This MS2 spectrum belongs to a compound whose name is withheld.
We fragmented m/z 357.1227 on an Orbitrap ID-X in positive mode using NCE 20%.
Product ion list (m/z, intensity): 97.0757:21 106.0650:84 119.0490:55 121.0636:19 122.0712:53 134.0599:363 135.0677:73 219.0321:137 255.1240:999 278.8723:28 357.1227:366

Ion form [M+H]+; neutral M computed as 357.1227 - 1.0073 = 356.1154.
Elemental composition C17H17ClN6O (+0.5 ppm, RDBE 12), picked from 51 formulas within 5 ppm.
Key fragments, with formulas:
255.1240 C14H15N4O+, loss of C3H3ClN2
219.0321 C11H8ClN2O+, loss of C6H10N4
134.0599 C8H8NO+, loss of C9H10ClN5
122.0712 C6H8N3+, loss of C11H10ClN3O
119.0490 C8H7O+, loss of C9H11ClN6
106.0650 C7H8N+, loss of C10H10ClN5O
Structural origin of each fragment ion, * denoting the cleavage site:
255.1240 *Cc1ccc(C(=O)NN=Cc2cn(C)nc2C)cc1
219.0321 *C(=O)c1ccc(Cn2cc(Cl)cn2)cc1
134.0599 *Cc1ccc(C(=O)N*)cc1
122.0712 *N=Cc1cn(C)nc1C
Assigned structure n1(C)cc(C=NNC(=O)c2ccc(Cn3cc(Cl)cn3)cc2)c(C)n1; molecular formula C17H17ClN6O.
